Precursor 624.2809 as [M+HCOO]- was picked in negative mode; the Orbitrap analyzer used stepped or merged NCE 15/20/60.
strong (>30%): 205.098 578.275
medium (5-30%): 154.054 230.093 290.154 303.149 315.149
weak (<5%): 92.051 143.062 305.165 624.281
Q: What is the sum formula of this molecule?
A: C34H37N5O4
Q: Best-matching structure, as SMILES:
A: Cc1c(NC(=O)c2ccc(C(C)(C)C)cc2)cccc1-c1cn(C)c(=O)c(Nc2ccc(C(=O)N3CCOCC3)cc2)n1
